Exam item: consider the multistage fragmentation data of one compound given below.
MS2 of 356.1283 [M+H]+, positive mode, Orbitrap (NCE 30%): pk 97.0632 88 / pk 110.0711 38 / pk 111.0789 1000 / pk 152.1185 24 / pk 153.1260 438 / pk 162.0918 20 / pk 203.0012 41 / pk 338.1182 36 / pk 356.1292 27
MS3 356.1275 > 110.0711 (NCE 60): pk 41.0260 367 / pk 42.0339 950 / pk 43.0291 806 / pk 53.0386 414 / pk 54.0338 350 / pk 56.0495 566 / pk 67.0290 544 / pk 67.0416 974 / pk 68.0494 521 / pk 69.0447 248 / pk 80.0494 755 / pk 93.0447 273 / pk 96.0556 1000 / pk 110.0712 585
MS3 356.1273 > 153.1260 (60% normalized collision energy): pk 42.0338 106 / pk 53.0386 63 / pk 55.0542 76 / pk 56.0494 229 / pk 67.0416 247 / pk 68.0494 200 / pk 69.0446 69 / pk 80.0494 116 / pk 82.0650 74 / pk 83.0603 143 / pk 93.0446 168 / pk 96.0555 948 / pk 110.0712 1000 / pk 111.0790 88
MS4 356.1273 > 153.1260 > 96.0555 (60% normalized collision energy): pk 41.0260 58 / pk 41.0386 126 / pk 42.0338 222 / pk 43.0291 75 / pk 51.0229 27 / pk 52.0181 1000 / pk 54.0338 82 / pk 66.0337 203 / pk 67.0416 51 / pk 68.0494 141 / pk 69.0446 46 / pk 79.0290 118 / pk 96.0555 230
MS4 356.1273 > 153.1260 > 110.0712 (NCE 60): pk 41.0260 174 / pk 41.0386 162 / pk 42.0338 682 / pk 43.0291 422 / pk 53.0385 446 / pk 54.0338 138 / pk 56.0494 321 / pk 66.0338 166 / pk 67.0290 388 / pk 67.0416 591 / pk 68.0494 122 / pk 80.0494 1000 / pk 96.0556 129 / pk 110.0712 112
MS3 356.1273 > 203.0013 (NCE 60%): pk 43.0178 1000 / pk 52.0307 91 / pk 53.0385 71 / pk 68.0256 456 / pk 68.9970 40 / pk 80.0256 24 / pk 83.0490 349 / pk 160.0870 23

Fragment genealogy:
C15H22N3O5S+ -(C10H14O5S)-> C5H8N3+
C15H22N3O5S+ -(C7H7O5S)-> C8H15N3+ -(C3H7)-> C5H8N3+
C15H22N3O5S+ -(C8H15N3)-> C7H7O5S+
Which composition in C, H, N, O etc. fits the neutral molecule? C15H21N3O5S. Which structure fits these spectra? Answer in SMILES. CCCC(C)c1cc(NS(=O)(=O)c2cc(C(=O)OC)oc2C)n[nH]1. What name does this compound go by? methyl 5-methyl-4-{[3-(pentan-2-yl)-1H-pyrazol-5-yl]sulfamoyl}furan-2-carboxylate.
